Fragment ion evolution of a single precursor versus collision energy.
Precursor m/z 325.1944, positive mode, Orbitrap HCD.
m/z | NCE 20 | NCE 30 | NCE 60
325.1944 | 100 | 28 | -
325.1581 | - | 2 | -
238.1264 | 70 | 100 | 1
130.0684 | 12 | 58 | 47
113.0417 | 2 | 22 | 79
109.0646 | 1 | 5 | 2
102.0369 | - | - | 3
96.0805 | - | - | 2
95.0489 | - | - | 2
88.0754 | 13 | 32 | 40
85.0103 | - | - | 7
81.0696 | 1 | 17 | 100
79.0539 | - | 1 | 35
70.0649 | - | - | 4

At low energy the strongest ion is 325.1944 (C17H29N2O2S+), but at high energy 81.0696 (C6H9+) outgrows it.
Q: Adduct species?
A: [M+H]+
Q: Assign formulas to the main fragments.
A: 238.1264 C13H20NOS+, 130.0684 C6H12NS+, 113.0417 C6H9S+, 88.0754 C4H10NO+, 81.0696 C6H9+, 79.0539 C6H7+
Q: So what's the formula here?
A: C17H28N2O2S
Q: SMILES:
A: O=C(NCC1(N2CCOCC2)CCSCC1)C1CC=CCC1
